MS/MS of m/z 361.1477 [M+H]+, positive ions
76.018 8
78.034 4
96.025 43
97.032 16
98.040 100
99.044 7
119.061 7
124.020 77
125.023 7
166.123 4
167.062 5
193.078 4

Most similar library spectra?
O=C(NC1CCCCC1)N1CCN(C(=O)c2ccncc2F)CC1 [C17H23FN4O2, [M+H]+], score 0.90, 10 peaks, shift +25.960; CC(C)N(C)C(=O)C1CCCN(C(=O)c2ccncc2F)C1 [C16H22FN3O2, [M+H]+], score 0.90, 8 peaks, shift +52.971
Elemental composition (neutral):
C18H18F2N4O2
For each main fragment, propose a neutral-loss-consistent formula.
124.020 C6H3FNO+; 98.040 C5H5FN+; 96.025 C5H3FN+
Any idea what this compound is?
1,4-bis(3-fluoropyridine-4-carbonyl)-2,3-dimethylpiperazine
Translate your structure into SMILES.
CC1C(C)N(C(=O)c2ccncc2F)CCN1C(=O)c1ccncc1F
Instrument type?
Bruker timsTOF Pro 2
Which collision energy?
60 eV
Collision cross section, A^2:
184.0
